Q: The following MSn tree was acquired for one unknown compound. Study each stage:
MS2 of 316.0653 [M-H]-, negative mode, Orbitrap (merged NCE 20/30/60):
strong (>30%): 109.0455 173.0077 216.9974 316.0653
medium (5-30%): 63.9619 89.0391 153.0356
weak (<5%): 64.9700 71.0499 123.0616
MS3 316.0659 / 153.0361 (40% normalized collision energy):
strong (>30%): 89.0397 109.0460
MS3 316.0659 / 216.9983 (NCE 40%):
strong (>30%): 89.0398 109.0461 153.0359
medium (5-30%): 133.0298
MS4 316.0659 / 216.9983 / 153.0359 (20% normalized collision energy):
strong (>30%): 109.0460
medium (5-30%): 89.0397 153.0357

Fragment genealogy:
C13H15FNO5S-, minus C5H9NO3S gives C8H6FO2-
C13H15FNO5S-, minus C5H9NO gives C8H6FO4S-, minus O2S gives C8H6FO2-
Question: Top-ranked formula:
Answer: C13H16FNO5S
Question: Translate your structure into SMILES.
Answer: Fc1cc(C(=O)O)cc(S(=O)(=O)N2CC(O)(CC)C2)c1C
Question: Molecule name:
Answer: 3-[(3-ethyl-3-hydroxyazetidin-1-yl)sulfonyl]-5-fluoro-4-methylbenzoic acid
